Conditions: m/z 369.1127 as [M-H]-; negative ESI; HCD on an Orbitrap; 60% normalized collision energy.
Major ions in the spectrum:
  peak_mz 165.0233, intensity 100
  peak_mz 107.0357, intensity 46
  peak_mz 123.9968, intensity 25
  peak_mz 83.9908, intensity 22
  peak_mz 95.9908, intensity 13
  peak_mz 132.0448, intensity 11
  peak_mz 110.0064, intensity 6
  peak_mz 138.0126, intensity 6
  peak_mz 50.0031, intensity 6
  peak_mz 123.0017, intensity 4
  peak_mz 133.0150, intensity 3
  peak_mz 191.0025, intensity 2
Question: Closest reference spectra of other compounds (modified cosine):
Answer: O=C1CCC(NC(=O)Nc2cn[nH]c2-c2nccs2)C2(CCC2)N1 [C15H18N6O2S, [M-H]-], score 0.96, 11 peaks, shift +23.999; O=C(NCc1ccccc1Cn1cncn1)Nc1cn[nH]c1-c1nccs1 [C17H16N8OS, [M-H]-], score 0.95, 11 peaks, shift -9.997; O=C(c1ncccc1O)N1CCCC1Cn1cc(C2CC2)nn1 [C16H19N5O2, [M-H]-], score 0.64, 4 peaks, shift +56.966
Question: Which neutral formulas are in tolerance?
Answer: C10H21ClFN8O2P (+0.6 ppm), C17H20F6S (+2.7 ppm), C17H18N6O2S (-3.3 ppm); 62 CHNOPSFCl formulas within 5 ppm
Question: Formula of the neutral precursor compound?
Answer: C17H18N6O2S
Question: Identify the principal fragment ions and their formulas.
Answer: 165.0233 C6H5N4S-, 132.0448 C8H6NO-, 107.0357 C4H3N4-, 83.9908 C3H2NS-, 50.0031 C3N-
Question: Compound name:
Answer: N,N-dimethyl-2-[2-({[3-(1,3-thiazol-2-yl)-1H-pyrazol-4-yl]carbamoyl}amino)phenyl]acetamide
Question: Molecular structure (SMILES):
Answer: CN(C)C(=O)Cc1ccccc1NC(=O)Nc1cn[nH]c1-c1nccs1
